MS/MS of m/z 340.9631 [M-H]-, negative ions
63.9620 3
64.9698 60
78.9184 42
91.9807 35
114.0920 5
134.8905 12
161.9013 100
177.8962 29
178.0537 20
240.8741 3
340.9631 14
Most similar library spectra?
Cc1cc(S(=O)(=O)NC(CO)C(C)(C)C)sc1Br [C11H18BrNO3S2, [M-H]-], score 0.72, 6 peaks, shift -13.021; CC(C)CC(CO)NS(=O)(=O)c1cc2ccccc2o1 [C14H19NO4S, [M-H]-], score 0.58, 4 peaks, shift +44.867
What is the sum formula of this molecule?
C9H15BrN2O3S2
Which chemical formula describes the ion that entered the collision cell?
C9H14BrN2O3S2-
Which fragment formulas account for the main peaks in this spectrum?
161.9013 C3HBrNS-; 78.9184 Br-; 64.9698 HO2S-
Proposed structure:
CC(C)CC(O)CNS(=O)(=O)c1sncc1Br
Instrument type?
Orbitrap ID-X
Which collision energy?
NCE 30
